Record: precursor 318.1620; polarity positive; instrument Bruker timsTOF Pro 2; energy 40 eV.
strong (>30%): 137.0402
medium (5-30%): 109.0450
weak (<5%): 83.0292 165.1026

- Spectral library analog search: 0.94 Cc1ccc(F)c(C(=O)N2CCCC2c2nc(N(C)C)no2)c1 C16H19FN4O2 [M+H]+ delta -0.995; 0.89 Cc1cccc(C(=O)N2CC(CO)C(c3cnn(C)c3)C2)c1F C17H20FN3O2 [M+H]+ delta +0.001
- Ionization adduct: [M+H]+
- Formula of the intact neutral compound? C17H20FN3O2
- Peak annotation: 137.0402 C8H6FO+, 109.0450 C7H6F+
- Diagnostic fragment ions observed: 109.0450 = fluorobenzyl
- Degree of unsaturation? 9
- Detected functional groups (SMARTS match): amide, benzene ring, aryl fluoride
- Which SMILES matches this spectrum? C(=O)(NC1CCC(Cc2nnc(C)o2)C1)c1ccc(F)cc1C
